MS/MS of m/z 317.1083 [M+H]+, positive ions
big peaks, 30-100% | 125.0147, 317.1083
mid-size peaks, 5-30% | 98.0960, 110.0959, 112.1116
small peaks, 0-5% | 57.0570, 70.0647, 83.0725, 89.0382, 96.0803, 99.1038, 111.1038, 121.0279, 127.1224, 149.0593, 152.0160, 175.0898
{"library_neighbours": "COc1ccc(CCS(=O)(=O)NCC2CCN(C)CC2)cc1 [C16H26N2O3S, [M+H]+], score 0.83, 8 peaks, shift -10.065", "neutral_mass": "316.1012", "formula": "C14H21ClN2O2S", "smiles": "Clc1ccccc1CS(=O)(=O)NCC1CCN(C)CC1", "instrument": "Orbitrap ID-X", "collision_energy": "merged NCE 20/45/60"}
